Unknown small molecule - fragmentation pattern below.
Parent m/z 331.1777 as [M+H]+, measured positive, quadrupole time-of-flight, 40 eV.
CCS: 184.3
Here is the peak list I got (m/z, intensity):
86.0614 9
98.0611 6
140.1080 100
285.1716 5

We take [M+H]+, so the intact neutral weighs 331.1777 - 1.0073 = 330.1704 Da.
Neutral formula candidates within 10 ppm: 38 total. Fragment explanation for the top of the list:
C14H23FN4O4 +0.3 ppm, 100%
C15H27N2O4P -1.3 ppm, 100%
C17H22N4O3 +3.7 ppm, 100%
Rather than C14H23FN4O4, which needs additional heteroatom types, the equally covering C17H22N4O3 is selected (+3.7 ppm, RDBE 9).
What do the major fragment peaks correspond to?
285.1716 C16H21N4O+, loss of CH2O2
140.1080 C8H14NO+, loss of C9H9N3O2
98.0611 C5H8NO+, loss of C12H15N3O2
86.0614 C4H8NO+, loss of C13H15N3O2
Parts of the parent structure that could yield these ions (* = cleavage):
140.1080 *C(C(C)C)N1CCCC1=O
86.0614 *N1CCCC1=O
What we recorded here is 3-methyl-N-[3-(5-methylfuran-2-yl)-1H-pyrazol-5-yl]-2-(2-oxopyrrolidin-1-yl)butanamide, with formula C17H22N4O3 and SMILES Cc1ccc(-c2cc(NC(=O)C(C(C)C)N3CCCC3=O)[nH]n2)o1.
